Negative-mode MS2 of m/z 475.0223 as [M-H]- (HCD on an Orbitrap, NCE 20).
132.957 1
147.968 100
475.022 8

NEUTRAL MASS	476.0299
CANDIDATE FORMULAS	C16H14F6N2O4S2 (-0.7 ppm), C12H20ClF3N2O8S2 (-1.2 ppm), C15H14Cl2F4N4O5 (+3.9 ppm), C23H12ClF3O6 (+4.5 ppm); 260 CHNOPSFCl formulas within 5 ppm
FORMULA	C16H14F6N2O4S2
SMILES	O=S(=O)(NC(c1ccccc1)C(NS(=O)(=O)C(F)(F)F)c1ccccc1)C(F)(F)F
